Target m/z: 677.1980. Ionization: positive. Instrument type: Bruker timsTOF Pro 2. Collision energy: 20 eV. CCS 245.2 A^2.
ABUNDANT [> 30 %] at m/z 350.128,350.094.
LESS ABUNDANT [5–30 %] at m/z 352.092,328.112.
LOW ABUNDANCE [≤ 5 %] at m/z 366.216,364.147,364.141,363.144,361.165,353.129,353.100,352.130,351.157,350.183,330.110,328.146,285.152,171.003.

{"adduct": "[2M+Na]+", "neutral_mass": "327.1037", "formula": "C16H19ClFNO3", "precursor_ion": "C32H38Cl2F2N2NaO6+", "rdbe": "7"}
